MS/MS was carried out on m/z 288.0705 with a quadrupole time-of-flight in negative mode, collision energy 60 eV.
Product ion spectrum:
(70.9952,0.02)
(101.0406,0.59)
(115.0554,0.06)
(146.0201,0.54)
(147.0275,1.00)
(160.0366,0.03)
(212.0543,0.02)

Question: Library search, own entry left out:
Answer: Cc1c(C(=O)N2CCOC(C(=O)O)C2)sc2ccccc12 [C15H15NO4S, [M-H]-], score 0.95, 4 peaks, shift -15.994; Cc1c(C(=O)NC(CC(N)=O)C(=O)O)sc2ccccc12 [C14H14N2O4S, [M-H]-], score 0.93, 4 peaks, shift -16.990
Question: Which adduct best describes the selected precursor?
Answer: [M-H]-
Question: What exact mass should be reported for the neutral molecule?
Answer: 289.0773
Question: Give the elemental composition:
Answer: C15H15NO3S
Question: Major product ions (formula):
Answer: 147.0275 C9H7S-; 146.0201 C9H6S-
Question: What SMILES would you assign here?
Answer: c1ccc2c(C)c(C(=O)N3CCCC3C(=O)O)sc2c1
